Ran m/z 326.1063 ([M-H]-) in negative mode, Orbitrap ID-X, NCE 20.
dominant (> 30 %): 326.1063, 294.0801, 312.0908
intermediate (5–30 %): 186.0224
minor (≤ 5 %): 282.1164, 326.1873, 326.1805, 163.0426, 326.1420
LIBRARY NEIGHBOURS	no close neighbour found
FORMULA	C15H21NO5S
PRECURSOR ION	C15H20NO5S-
FRAGMENTS	312.0908 C14H18NO5S-; 294.0801 C14H16NO4S-; 186.0224 C7H8NO3S-
SMILES	COc1cccc(S(=O)(=O)N2CCC(CCC(=O)O)CC2)c1
